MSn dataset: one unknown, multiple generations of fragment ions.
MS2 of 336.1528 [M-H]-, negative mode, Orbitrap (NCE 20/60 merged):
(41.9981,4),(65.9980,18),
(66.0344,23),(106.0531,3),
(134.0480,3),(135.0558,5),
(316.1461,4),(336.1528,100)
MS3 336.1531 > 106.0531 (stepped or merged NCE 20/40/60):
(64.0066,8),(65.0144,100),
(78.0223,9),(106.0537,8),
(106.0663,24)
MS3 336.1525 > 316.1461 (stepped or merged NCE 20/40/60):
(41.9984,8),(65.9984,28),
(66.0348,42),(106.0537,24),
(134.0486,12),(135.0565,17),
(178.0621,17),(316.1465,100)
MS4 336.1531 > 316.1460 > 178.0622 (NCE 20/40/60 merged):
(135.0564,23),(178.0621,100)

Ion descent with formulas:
C17H20F2N3O2- -(C11H14F2NO2)-> C6H6N2-
C17H20F2N3O2- -(FH)-> C17H19FN3O2- -(C9H11F)-> C8H8N3O2-
- Deduce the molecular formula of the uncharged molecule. C17H21F2N3O2
- Top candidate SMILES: O=C(c1cnc(C2CC2)[nH]c1=O)N1C2CCC1CC(CC(F)F)C2
